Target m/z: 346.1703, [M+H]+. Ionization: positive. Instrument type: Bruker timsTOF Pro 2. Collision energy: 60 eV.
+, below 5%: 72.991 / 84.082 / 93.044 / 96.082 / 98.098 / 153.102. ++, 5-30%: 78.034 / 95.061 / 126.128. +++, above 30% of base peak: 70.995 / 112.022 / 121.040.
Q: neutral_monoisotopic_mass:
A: 345.1623
Q: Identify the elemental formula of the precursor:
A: C17H24N5OS+
Q: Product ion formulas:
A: 121.040 C6H5N2O+, 112.022 C5H6NS+, 95.061 C5H7N2+, 93.044 C5H5N2+, 78.034 C5H4N+
Q: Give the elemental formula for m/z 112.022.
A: C5H6NS+
Q: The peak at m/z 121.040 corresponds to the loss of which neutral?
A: C11H19N3S
Q: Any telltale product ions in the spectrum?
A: 84.082 = tetrahydropyridinium (piperidine type)
Q: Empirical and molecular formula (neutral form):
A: C17H23N5OS
Q: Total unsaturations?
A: 9
Q: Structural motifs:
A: tertiary amine; urea; pyridine; piperidine; thiazole
Q: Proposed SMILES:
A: Cc1nc(CN2CCC(CNC(=O)Nc3cccnc3)CC2)cs1
Q: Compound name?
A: 3-({1-[(2-methyl-1,3-thiazol-4-yl)methyl]piperidin-4-yl}methyl)-1-(pyridin-3-yl)urea
